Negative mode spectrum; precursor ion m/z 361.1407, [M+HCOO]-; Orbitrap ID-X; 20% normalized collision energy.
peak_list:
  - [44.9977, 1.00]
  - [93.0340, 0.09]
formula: C17H20N2O4
precursor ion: C18H21N2O6-
smiles: COc1ccc(NC(=O)NCCOc2ccccc2)c(OC)c1
